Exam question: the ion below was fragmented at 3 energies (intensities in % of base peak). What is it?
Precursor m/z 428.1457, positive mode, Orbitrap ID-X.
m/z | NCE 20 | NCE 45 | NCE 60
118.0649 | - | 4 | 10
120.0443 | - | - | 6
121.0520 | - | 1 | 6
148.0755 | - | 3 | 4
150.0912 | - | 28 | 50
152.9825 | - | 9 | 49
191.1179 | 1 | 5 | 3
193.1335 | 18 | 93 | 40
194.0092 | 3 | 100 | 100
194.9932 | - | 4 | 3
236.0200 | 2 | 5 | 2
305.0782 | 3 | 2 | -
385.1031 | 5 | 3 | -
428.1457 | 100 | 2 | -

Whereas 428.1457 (C22H26N3O2S2+) is the most intense fragment under gentle conditions, 194.0092 (C9H8NS2+) prevails under harsh ones.
1. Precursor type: [M+H]+
2. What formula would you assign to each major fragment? 194.0092 C9H8NS2+; 193.1335 C11H17N2O+; 150.0912 C9H12NO+
3. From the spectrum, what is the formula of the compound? C22H25N3O2S2
4. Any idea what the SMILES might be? C(=O)(CCc1sc(C)nc1-c1cccs1)N1CCN(c2ccccc2OC)CC1
